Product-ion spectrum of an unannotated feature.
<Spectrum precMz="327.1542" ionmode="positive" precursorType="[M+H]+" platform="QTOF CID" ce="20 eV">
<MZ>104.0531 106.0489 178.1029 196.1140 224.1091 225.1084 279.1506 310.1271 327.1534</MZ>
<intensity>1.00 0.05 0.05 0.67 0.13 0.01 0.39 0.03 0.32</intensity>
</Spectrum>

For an [M+H]+ ion, the uncharged species has mass 327.1542 - 1.0073 = 326.1469 Da.
Searched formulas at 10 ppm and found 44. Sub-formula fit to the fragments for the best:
C9H23FN8S2 -0.6 ppm, 96%
C16H23FN2O2S +1.5 ppm, 98%
C13H24F2N2O3S -2.0 ppm, 97%
C9H20F2N8OS +6.3 ppm, 98%
Spectrum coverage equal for C16H23FN2O2S and C9H20F2N8OS. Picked C16H23FN2O2S, +1.5 ppm, RDBE 6.
Top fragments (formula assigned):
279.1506 C15H20FN2O2+, loss of methanethiol (CH4S)
224.1091 C12H15FNO2+, loss of C4H9NS
196.1140 C11H15FNO+, loss of C5H9NOS
178.1029 C11H13FN+, loss of C5H11NO2S
104.0531 C4H10NS+, loss of C12H14FNO2
Annotated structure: (2S)-2-amino-1-[2-(4-fluorophenyl)-6-methylmorpholin-4-yl]-4-(methylsulfanyl)butan-1-one (C16H23FN2O2S), C1(C)CN(C(=O)C(N)CCSC)CC(c2ccc(F)cc2)O1
